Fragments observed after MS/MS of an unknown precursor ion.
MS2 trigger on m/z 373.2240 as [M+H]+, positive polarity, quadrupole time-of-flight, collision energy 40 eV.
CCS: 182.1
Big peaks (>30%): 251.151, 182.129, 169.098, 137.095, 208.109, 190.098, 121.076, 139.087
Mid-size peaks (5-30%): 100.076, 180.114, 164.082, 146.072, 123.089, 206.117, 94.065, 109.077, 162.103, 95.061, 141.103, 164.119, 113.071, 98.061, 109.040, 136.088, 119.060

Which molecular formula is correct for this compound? C20H28N4O3. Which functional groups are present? urea; benzene ring; morpholine; pyrazole. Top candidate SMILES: Cc1cc(C)cc(OCCNC(=O)N2CCOC(C)(c3cnn(C)c3)C2)c1.
